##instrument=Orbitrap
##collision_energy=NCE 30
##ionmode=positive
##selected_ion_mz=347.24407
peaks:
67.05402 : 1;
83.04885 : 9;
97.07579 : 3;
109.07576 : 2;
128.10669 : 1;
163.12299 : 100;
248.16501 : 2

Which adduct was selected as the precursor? [M+H]+. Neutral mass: 346.2369. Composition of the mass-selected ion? C19H31N4O2+. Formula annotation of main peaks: 163.12299 C10H15N2+, 97.07579 C5H9N2+, 83.04885 C5H7O+. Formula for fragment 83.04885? C5H7O+. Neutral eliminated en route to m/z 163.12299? C9H16N2O2. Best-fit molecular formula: C19H30N4O2. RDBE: 7. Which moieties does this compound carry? amide; tertiary amine; piperazine; pyrazole. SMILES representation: Cn1cc(CN2CCN(C(=O)C3CCCO3)CC2)c(C2CCCC2)n1.
